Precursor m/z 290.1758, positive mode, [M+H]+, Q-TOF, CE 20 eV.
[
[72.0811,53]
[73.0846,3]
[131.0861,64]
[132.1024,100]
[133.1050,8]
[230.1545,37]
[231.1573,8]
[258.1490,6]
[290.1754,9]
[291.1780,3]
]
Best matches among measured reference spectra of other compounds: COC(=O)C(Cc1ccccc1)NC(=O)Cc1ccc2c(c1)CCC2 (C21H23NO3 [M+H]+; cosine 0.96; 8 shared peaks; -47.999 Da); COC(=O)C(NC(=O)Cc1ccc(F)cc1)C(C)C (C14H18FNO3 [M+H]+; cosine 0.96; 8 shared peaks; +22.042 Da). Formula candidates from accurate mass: C10H23N7OS (+0.2 ppm), C17H23NO3 (+2.5 ppm), C15H25F2NS (+3.3 ppm), C11H24N5O2P (+6.1 ppm), C12H23F4NO2 (+7.0 ppm); 11 CHNOPSFCl formulas within 10 ppm. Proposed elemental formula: C17H23NO3. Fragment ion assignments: 258.1490 C16H20NO2+; 230.1545 C15H20NO+; 132.1024 C6H14NO2+; 131.0861 C10H11+; 72.0811 C4H10N+. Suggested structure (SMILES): COC(=O)C(NC(=O)Cc1ccc2c(c1)CCC2)C(C)C.
